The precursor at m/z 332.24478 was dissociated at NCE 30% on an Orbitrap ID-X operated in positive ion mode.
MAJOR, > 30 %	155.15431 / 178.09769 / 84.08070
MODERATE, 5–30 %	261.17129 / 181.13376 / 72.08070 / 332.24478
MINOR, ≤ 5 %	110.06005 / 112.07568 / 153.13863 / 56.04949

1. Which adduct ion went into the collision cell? [M+H]+
2. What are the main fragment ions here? 261.17129 C14H21N4O+, 181.13376 C10H17N2O+, 178.09769 C9H12N3O+, 155.15431 C9H19N2+, 84.08070 C5H10N+, 72.08070 C4H10N+
3. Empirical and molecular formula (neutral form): C18H29N5O
4. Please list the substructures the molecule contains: tertiary amine, urea, piperidine, pyrrolidine, pyrimidine
5. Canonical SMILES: N1(C2CCCN(C(=O)Nc3cnc(C(C)(C)C)nc3)C2)CCCC1
